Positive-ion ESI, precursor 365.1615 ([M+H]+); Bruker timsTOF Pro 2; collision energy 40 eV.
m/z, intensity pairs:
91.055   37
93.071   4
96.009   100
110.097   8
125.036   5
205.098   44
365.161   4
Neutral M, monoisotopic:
364.1535
Which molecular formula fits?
C20H20N4O3
Peak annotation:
205.098 C11H13N2O2+, 125.036 C5H5N2O2+, 110.097 C7H12N+, 96.009 C4H2NO2+, 91.055 C7H7+
Groups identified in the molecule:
amide, benzene ring, pyrrolidine
Putative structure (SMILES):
O=C(c1cocn1)N1CC2CCCC2(c2nc(Cc3ccccc3)no2)C1
